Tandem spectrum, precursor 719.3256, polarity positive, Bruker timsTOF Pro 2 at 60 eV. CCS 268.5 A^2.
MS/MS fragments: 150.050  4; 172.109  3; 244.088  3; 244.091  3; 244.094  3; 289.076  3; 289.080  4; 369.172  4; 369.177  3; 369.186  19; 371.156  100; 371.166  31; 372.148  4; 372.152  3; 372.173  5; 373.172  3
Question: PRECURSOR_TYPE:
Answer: [2M+Na]+
Question: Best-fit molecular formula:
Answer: C18H24N2O5
Question: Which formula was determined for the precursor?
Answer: C36H48N4NaO10+
Question: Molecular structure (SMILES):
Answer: OC(=O)CC1COCCN1C(=O)c1ccnc(OC2CCCCC2)c1
Question: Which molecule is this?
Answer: 2-{4-[2-(cyclohexyloxy)pyridine-4-carbonyl]morpholin-3-yl}acetic acid
